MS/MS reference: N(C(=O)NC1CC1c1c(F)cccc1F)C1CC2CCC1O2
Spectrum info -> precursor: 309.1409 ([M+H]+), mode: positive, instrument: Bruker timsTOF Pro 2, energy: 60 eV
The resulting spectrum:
ProductMz | norm. int. | assignment
127.036 | 100 | C7H5F2+
79.054 | 44 | C6H7+
133.045 | 35 | C9H6F+
77.039 | 34 | C6H5+
135.048 | 28 | C8H6FN+
155.055 | 20 | C8H7F2N+
153.052 | 13 | C9H7F2+
96.081 | 13 | C6H10N+
97.065 | 11 | C6H9O+
151.036 | 10 | C9H5F2+
170.078 | 8 | C9H10F2N+
114.092 | 7 | C6H12NO+
150.072 | 5 | C9H9FN+
67.054 | 5 | C5H7+
81.057 | 5 | C5H7N+
CCS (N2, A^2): 166.3
